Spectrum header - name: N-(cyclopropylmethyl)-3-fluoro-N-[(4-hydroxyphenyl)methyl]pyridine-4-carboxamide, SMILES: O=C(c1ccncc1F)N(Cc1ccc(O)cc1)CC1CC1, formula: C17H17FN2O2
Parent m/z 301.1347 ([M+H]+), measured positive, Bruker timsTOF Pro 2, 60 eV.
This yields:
strong (>30%): 98.041 107.050
medium (5-30%): 77.040 78.035 97.033
weak (<5%): 79.055 118.066 122.061 131.060
Collision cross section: 170.9
